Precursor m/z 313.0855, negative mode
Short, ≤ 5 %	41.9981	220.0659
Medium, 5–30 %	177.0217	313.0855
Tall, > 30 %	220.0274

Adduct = [M-H]-
Formula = C16H15ClN4O
Precursor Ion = C16H14ClN4O-
Fragments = 220.0274 C10H7ClN3O-; 177.0217 C9H6ClN2-; 41.9981 CNO-
Smiles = CC(NC(=O)c1cn[nH]c1-c1cccc(Cl)c1)c1ccc[nH]1
Instrument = Orbitrap ID-X
Collision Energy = NCE 20
